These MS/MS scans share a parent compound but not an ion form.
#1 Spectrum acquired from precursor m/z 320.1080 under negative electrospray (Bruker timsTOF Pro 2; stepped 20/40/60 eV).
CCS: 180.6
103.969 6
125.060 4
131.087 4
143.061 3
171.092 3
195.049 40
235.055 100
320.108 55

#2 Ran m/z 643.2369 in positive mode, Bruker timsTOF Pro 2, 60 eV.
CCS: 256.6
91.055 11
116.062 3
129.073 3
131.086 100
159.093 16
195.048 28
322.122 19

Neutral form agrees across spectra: 321.1153 from 320.1080 as [M-H]-, 321.1148 from 643.2369 as [2M+H]+.
1. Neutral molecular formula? C15H19N3O3S
2. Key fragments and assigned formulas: from the [M-H]- precursor, 195.049 C10H11O2S-, 131.087 C10H11-
3. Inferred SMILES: CC(C)c1nnc(NS(=O)(=O)c2ccc3c(c2)CCCC3)o1
